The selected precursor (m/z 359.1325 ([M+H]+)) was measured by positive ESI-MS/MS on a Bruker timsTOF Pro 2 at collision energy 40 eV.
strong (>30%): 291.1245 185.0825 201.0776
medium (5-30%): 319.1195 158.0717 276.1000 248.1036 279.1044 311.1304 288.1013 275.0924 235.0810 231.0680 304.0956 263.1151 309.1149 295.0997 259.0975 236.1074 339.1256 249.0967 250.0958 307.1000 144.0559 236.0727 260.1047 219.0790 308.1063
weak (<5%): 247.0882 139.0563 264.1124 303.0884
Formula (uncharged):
C18H16F2N4O2
What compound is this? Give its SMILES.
COc1ccc(C(F)(F)C(=O)Nc2cccc(-c3n[nH]c(C)n3)c2)cc1
